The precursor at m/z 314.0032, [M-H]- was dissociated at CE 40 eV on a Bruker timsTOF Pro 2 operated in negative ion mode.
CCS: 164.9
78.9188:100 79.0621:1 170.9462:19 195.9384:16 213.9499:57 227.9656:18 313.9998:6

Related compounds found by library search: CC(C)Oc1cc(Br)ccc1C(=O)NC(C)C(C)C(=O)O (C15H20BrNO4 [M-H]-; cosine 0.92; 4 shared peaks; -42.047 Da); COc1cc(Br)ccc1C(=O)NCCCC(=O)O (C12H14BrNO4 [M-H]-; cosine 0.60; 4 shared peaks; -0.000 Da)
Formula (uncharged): C12H14BrNO4
For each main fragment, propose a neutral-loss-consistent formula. 227.9656 C8H7BrNO2-, 213.9499 C7H5BrNO2-, 195.9384 C7H3BrNO-, 170.9462 C6H4BrO-, 78.9188 Br-
State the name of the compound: 3-[(4-bromo-2-methoxyphenyl)formamido]-2-methylpropanoic acid
Proposed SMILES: COc1cc(Br)ccc1C(=O)NCC(C)C(=O)O
